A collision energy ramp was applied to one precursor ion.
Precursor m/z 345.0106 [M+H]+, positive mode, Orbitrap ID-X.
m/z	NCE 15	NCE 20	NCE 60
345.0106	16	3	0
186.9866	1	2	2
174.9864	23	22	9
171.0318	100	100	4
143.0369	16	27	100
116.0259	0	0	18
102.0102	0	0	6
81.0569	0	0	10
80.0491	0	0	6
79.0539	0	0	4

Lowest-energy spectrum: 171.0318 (C7H8ClN2O+) on top. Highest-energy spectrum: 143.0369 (C6H8ClN2+) on top.
Peak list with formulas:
174.9864 C5H8BrN2+, 171.0318 C7H8ClN2O+, 143.0369 C6H8ClN2+
What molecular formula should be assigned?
C12H14BrClN4O
Candidate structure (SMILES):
Cc1nn(CC(=O)n2nc(C)c(Br)c2C)c(C)c1Cl
Substance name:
4-bromo-1-[(4-chloro-3,5-dimethyl-1H-pyrazol-1-yl)acetyl]-3,5-dimethyl-1H-pyrazole
